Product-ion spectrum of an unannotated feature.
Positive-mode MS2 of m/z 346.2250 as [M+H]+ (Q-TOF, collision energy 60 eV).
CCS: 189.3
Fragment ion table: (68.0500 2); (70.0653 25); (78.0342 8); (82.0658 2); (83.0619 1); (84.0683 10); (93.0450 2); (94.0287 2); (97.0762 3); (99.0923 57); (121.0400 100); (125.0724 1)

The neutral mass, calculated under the [M+H]+ assumption, is 346.2250 - 1.0073 = 345.2177 Da.
Of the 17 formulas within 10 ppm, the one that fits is C18H27N5O2 (+3.6 ppm, RDBE 8).
Product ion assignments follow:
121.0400 C6H5N2O+, loss of C12H23N3O
99.0923 C5H11N2+, loss of C13H17N3O2
97.0762 C5H9N2+, loss of C13H19N3O2
84.0683 C4H8N2+, loss of C14H20N3O2
78.0342 C5H4N+, loss of C13H24N4O2
70.0653 C4H8N+, loss of C14H20N4O2
Answer: 4-[2-(2-methylpiperidin-1-yl)-2-oxoethyl]-N-(pyridin-3-yl)piperazine-1-carboxamide; C18H27N5O2; CC1CCCCN1C(=O)CN1CCN(C(=O)Nc2cccnc2)CC1
